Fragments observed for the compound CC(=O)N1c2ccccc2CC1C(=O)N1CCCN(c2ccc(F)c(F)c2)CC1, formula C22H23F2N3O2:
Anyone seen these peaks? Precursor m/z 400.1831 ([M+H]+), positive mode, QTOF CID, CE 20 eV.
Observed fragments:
- high [over 30%]: 188.0712 [C11H10NO2+],400.1841 [C22H24F2N3O2+],160.0763
- mid [5 to 30%]: 118.0653 [C8H8N+],358.1725 [C20H22F2N3O+]
- low [up to 5%]: 213.1200 [C11H15F2N2+]
